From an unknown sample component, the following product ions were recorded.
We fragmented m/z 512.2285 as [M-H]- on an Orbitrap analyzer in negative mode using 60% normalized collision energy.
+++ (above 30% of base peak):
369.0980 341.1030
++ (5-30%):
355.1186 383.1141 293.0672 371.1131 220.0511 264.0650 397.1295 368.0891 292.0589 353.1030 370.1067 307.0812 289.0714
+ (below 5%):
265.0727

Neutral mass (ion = [M-H]-): 512.2285 + 1.0073 = 513.2358 Da.
Accurate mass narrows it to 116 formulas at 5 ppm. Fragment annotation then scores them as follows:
C22H36FN7O2S2 +0.4 ppm, 58%
C24H40ClN5OS2 -1.0 ppm, 58%
C29H31N5O4 -3.6 ppm, 100%
The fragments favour C29H31N5O4 (-3.6 ppm; RDBE 17).
Which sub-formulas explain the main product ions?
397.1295 C23H17N4O3-, loss of C6H13NO
383.1141 C22H15N4O3-, loss of C7H15NO
371.1131 C21H15N4O3-, loss of C8H15NO
369.0980 C21H13N4O3-, loss of C8H17NO
368.0891 C21H12N4O3-, loss of C8H18NO
355.1186 C21H15N4O2-, loss of C8H15NO2
353.1030 C21H13N4O2-, loss of C8H17NO2
341.1030 C20H13N4O2-, loss of C9H17NO2
307.0812 C16H11N4O3-, loss of C13H19NO
The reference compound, COc1cc2c(Nc3ccc(NC(=O)c4ccccc4)cc3)ncnc2cc1OCCCN1CCOCC1, has the formula C29H31N5O4.
Which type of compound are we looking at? Anilides
